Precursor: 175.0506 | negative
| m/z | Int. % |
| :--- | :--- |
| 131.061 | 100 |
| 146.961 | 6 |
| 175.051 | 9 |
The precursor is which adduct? [M-H]-. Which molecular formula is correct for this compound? C9H8N2O2. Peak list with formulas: 131.061 C8H7N2-. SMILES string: O=C(O)Cc1ccc2nc[nH]c2c1. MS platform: Orbitrap ID-X. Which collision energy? NCE 15%.
